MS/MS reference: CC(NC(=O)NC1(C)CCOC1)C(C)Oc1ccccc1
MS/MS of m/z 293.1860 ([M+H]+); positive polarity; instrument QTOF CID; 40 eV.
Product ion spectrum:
MEDIUM, 5-30%: [166.1231 [C10H16NO+], 121.0654 [C8H9O+], 115.0874 [C5H11N2O+], 99.0564 [C4H7N2O+], 98.0609 [C5H8NO+], 77.0398 [C6H5+]]
TALL, above 30% of base peak: [149.0968 [C10H13O+], 107.0500 [C7H7O+], 102.0923 [C5H12NO+], 95.0500 [C6H7O+], 85.0659 [C5H9O+], 72.0820 [C4H10N+]]
